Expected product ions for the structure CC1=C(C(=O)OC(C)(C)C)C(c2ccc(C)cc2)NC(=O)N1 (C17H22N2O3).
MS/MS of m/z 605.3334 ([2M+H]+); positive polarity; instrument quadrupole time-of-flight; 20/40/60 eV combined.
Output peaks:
#m/e	abundance	Ion
120.0818	4	C8H10N+
143.0869	3	C11H11+
145.0657	10
146.0623	4	C9H8NO+
155.0463	12	C6H7N2O3+
158.0972	7	C11H12N+
169.0659	4	C12H9O+
186.0924	24	C12H12NO+
204.1029	14	C12H14NO2+
229.0985	3	C13H13N2O2+
247.1091	100	C13H15N2O3+
303.1720	97	C17H23N2O3+
CCS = 262.0
